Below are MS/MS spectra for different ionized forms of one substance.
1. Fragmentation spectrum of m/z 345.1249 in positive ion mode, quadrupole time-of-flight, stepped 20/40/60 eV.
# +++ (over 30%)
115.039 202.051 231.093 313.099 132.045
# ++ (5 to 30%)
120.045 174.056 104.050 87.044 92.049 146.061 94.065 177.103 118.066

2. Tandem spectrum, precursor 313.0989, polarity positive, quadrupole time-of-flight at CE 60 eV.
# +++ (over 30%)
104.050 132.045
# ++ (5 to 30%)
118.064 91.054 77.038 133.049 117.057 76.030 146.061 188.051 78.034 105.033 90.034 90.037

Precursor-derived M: 344.1176 from 345.1249 as [M+H]+; 344.1178 from 313.0989 as [M+H-CH3OH]+.
FORMULA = C18H17FN2O4
FRAGMENTS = from the [M+H]+ precursor, 313.099 C17H14FN2O3+; 231.093 C13H12FN2O+; 120.045 C7H6NO+; 115.039 C5H7O3+; 104.050 C7H6N+
SMILES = COC(=O)CCC(=O)Nc1cccc(C(=O)Nc2cccc(F)c2)c1
